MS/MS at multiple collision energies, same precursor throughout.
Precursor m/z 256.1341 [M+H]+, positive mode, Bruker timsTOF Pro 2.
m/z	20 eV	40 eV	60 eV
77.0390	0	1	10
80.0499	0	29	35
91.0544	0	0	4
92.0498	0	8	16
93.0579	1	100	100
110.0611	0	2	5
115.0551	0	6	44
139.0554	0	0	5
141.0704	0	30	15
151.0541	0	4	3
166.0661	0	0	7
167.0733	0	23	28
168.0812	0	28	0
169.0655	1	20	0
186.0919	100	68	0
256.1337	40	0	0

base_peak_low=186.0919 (C12H12NO+); base_peak_high=93.0579 (C6H7N+)
1. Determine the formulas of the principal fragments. 186.0919 C12H12NO+; 169.0655 C12H9O+; 168.0812 C12H10N+; 167.0733 C12H9N+; 141.0704 C11H9+; 93.0579 C6H7N+; 92.0498 C6H6N+; 80.0499 C5H6N+
2. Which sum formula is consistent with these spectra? C16H17NO2
3. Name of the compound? N-(3-phenoxyphenyl)butanamide
4. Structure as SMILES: CCCC(=O)Nc1cccc(Oc2ccccc2)c1
